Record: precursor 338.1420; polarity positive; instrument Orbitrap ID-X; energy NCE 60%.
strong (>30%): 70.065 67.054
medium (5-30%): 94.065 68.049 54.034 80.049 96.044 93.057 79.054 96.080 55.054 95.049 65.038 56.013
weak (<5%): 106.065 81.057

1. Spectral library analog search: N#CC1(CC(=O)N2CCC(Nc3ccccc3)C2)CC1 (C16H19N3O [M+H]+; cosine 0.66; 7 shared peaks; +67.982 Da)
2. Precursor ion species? [M+H]+
3. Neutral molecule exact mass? 337.1350
4. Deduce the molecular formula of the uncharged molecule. C15H17F2N5O2
5. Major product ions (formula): 70.065 C4H8N+, 68.049 C4H6N+, 54.034 C3H4N+
6. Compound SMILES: C(=O)(Nc1c(F)cccc1F)N1CCC(n2cc(COC)nn2)C1
